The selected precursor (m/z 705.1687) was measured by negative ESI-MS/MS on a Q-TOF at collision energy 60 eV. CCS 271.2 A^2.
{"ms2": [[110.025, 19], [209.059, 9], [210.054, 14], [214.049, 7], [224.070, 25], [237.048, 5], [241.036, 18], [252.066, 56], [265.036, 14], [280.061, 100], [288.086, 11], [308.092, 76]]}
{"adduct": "[2M-H]-", "formula": "C17H14F3NO4", "fragments": "224.070 C12H9F3N-; 214.049 C10H7F3NO-; 110.025 C5H4NO2-", "rdbe": "10", "smiles": "O=C(O)c1coc(C(=O)NC2(c3cccc(C(F)(F)F)c3)CCC2)c1"}
